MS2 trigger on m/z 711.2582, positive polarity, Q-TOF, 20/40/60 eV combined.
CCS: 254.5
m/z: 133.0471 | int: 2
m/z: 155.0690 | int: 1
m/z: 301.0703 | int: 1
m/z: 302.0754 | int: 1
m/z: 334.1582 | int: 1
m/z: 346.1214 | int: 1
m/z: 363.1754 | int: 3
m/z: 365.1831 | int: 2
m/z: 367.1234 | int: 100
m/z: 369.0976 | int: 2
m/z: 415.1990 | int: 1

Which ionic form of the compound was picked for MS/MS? [2M+Na]+. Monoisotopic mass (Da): 344.1348. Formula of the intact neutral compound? C16H19F3N2O3. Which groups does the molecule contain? amide; methoxy; pyridine; morpholine; trifluoromethyl. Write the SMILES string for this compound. COC1CCC2OCCN(C(=O)c3ccc(C(F)(F)F)cn3)C2C1.
